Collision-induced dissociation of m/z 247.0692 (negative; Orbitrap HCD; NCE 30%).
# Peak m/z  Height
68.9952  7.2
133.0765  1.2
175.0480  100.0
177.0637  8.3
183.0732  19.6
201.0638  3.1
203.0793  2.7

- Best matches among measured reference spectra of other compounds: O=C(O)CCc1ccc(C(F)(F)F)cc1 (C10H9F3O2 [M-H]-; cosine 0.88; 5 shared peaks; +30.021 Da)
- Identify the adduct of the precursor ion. [M-H]-
- Formula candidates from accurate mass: C5H12ClF3N6 (+0.3 ppm), C15H14ClF (-1.3 ppm), C10H11F3N2O2 (-3.2 ppm); 8 CHNOPSFCl formulas within 5 ppm
- Which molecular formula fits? C10H11F3N2O2
- Calculate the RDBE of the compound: 5
- Molecular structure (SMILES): CC(C(=O)O)n1nc(C(F)(F)F)cc1C1CC1
